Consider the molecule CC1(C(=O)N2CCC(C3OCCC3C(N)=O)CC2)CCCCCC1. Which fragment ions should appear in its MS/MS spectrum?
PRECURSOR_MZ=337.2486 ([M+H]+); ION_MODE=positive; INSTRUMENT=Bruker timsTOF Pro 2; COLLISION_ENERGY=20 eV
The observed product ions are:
- Mz 111.1176 Int 904 (C8H15+)
- Mz 181.1344 Int 68 (C10H17N2O+)
- Mz 197.1290 Int 55 (C10H17N2O2+)
- Mz 199.1449 Int 372 (C10H19N2O2+)
- Mz 337.2490 Int 1000 (C19H33N2O3+)
CCS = 183.5
